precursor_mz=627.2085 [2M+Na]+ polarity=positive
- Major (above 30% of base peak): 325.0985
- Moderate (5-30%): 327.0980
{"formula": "C16H18N2O2S", "rdbe": "9", "instrument": "Bruker timsTOF Pro 2", "collision_energy": "20 eV", "ccs": "251.9"}
